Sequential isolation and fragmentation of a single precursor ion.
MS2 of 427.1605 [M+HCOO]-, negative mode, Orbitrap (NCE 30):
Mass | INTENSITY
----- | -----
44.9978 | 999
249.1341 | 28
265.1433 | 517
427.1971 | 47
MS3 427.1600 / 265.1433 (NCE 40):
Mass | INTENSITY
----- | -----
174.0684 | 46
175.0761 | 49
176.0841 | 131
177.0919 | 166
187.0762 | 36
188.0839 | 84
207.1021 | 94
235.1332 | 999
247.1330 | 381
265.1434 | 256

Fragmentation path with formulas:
C20H27O10-, minus C5H6O6 gives C15H21O4-
- Give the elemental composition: C19H26O8
- State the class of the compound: Lipids and lipid-like molecules > Prenol lipids > Sesquiterpenoids
- Where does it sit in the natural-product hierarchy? Terpenoids / Sesquiterpenoids / Trichothecane sesquiterpenoids
- Any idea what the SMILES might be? CC(=O)OCC12CC(OC(C)=O)C(C)=CC1OC1C(O)C(O)C2(C)C12CO2
